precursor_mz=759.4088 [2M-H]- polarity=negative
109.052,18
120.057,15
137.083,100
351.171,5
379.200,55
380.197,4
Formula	C19H24N8O
Rdbe	12
Smiles	Cc1cc(C)nc(-n2nc(C)c(CC(=O)NC3(c4nnc[nH]4)CCC3)c2C)n1
Instrument	Bruker timsTOF Pro 2
Collision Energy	60 eV
Ccs	266.2
